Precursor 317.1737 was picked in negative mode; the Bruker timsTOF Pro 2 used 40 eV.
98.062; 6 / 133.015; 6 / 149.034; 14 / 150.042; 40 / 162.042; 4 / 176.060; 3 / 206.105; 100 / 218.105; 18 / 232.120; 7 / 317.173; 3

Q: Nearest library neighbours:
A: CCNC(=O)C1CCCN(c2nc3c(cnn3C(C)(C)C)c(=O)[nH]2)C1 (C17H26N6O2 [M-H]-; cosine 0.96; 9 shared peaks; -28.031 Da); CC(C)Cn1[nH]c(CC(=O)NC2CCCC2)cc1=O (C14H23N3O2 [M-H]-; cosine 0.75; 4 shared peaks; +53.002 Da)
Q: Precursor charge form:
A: [M-H]-
Q: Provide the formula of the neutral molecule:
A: C15H22N6O2
Q: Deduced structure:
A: CC(C)(C)n1ncc2c(=O)[nH]c(N3CCCC(C(N)=O)C3)nc21
